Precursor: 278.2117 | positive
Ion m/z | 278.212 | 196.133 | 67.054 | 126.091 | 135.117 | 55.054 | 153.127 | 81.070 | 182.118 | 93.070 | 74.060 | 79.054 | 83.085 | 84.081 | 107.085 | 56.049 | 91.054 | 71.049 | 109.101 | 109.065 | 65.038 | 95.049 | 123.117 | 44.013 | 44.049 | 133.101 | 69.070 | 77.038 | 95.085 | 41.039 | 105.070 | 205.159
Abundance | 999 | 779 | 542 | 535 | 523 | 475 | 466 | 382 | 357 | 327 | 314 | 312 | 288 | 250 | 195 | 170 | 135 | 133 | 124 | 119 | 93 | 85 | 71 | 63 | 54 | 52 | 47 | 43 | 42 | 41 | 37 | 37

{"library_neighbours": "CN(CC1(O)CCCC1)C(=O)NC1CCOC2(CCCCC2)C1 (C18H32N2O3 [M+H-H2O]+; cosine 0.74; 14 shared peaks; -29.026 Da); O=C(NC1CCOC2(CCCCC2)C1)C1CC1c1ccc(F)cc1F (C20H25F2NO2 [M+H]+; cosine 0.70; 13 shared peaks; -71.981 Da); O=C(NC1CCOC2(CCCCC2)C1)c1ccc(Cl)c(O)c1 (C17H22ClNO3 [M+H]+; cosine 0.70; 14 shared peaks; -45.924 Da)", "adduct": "[M+H-H2O]+", "formula": "C17H29NO3", "groups": "amide; alcohol", "smiles": "C1CC(NC(=O)CC(C)(O)C2CC2)CC2(CCCCC2)O1", "instrument": "Orbitrap ID-X, MSn scans merged into one pseudo-MS2", "collision_energy": "NCE 20/30/40/60 merged"}
